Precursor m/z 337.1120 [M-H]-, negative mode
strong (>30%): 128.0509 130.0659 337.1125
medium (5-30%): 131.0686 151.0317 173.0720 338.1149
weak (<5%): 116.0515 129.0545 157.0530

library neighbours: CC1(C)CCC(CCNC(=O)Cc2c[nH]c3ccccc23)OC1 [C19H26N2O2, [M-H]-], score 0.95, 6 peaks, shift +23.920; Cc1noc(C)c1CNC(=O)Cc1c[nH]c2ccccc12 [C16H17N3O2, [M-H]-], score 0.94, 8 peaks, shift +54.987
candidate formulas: C17H22O5S (+1.4 ppm), C20H19ClN2O (+2.0 ppm), C9H22Cl2F2N6O (-2.2 ppm), C11H20F5N2O2P (+3.0 ppm), C12H20F2N4O3S (-9.3 ppm); 72 CHNOPSFCl formulas within 10 ppm
formula: C20H19ClN2O
fragments: 173.0720 C10H9N2O-; 151.0317 C9H8Cl-; 130.0659 C9H8N-; 128.0509 C9H6N-; 116.0515 C8H6N-
smiles: O=C(Cc1c[nH]c2ccccc12)NCC1(c2cccc(Cl)c2)CC1
name: N-{[1-(3-chlorophenyl)cyclopropyl]methyl}-2-(1H-indol-3-yl)acetamide
instrument: Bruker timsTOF Pro 2
collision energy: 40 eV
ccs: 177.7
